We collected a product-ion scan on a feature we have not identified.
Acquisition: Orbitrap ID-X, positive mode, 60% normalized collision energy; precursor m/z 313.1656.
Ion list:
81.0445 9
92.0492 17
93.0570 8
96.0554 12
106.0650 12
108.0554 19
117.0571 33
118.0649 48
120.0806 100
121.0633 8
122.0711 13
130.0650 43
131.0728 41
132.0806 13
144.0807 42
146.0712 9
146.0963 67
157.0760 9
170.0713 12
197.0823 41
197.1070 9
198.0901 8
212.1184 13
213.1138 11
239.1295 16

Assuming [M+H]+, what neutral mass results? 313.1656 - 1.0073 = 312.1583 Da.
17 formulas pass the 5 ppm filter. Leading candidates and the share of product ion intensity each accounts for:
C17H20N4O2 -1.0 ppm, 98%
C10H17FN10O +4.0 ppm, 84%
C14H21FN4O3 -4.6 ppm, 83%
Scoring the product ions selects C17H20N4O2 (mass error -1.0 ppm, RDBE 10).
Given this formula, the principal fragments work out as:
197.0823 C11H9N4+, loss of C6H12O2
146.0963 C10H12N+, loss of C7H9N3O2
144.0807 C10H10N+, loss of C7H11N3O2
131.0728 C9H9N+, loss of C8H12N3O2
130.0650 C9H8N+, loss of C8H13N3O2
120.0806 C8H10N+, loss of C9H11N3O2
118.0649 C8H8N+, loss of C9H13N3O2
117.0571 C8H7N+, loss of C9H14N3O2
108.0554 C5H6N3+, loss of C12H15NO2
These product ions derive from CCOC(=O)c1nccc(N2CCCC(c3ccncc3)C2)n1, molecular formula C17H20N4O2.
Exact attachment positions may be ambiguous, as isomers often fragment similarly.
